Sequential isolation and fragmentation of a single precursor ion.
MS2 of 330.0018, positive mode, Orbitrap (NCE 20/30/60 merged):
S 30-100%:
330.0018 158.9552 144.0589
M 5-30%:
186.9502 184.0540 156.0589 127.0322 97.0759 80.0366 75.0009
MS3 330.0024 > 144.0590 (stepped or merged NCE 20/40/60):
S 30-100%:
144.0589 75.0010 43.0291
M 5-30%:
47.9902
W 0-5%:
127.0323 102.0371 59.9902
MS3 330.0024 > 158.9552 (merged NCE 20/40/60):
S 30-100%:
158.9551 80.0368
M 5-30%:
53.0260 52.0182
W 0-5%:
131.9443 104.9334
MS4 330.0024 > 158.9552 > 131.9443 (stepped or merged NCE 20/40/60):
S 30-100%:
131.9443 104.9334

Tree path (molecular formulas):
C10H13BrN5OS+ -(C5H3BrN2O)-> C5H10N3S+
C10H13BrN5OS+ -(C6H9N3OS)-> C4H4BrN2+ -(CHN)-> C3H3BrN+
What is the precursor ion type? [M+H]+. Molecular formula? C10H12BrN5OS. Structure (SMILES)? c1(Br)cnn(CC(=O)Nc2nnc(C(C)C)s2)c1.
